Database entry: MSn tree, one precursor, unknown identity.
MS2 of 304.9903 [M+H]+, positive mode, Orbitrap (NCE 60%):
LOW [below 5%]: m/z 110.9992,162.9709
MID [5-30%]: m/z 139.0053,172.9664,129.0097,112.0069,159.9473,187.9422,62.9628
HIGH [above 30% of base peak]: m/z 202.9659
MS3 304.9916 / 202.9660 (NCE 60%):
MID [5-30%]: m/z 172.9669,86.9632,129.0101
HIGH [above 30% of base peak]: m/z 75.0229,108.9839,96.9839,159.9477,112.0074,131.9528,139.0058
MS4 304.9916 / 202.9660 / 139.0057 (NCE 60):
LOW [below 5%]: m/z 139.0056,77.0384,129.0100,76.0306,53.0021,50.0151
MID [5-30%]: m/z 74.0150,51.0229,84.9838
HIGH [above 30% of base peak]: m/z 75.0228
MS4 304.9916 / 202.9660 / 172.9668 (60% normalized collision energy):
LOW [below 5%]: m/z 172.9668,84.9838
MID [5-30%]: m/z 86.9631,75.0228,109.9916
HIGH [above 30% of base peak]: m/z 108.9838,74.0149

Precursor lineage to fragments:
C11H11Cl2N2O2S+, minus C3H6N2S gives C8H5Cl2O2+
- Empirical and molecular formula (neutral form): C11H10Cl2N2O2S
- Can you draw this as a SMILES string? COc1c(Cl)cc(C(=O)NC2=NCCS2)cc1Cl
